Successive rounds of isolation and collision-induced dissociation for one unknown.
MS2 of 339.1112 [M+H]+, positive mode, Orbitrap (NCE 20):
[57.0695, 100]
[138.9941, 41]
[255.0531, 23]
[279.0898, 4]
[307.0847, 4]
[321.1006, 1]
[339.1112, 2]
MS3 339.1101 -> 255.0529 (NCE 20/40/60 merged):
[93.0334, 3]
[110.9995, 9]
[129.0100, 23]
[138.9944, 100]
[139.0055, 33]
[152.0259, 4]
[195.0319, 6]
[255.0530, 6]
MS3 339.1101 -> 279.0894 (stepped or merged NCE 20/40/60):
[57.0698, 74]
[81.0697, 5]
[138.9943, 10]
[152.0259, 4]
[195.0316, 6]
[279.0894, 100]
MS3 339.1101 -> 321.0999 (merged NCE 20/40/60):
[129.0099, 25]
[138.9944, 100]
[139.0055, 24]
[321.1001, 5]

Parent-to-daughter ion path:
C16H20ClN2O4+ -(C5H8O)-> C11H12ClN2O3+
C16H20ClN2O4+ -(C2H4O2)-> C14H16ClN2O2+
C16H20ClN2O4+ -(H2O)-> C16H18ClN2O3+
formula	C16H19ClN2O4
smiles	COC(=O)C1=NN(C(=O)c2cccc(Cl)c2)C(O)(C(C)(C)C)C1
